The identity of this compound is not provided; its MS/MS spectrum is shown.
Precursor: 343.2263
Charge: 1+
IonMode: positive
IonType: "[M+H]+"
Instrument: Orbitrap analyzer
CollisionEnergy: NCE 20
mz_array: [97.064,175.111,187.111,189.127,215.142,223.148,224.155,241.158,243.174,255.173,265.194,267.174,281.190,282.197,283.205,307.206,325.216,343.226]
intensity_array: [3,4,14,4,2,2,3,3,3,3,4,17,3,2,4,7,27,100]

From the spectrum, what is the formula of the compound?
C22H30O3
Structure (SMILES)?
CC(=O)C1(O)CCC2C3C=C(C)C4=CC(=O)CCC4(C)C3CCC21C
Assigned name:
megestrol
